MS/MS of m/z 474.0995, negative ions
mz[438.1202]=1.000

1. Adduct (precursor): [M+Cl]-
2. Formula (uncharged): C23H22ClN3O4
3. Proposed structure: Cc1onc(-c2ccccc2Cl)c1C(=O)Nc1ccc2c(c1)OCC(C)(C)C(=O)N2C
4. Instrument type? Orbitrap ID-X
5. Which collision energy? NCE 15/20/60 merged
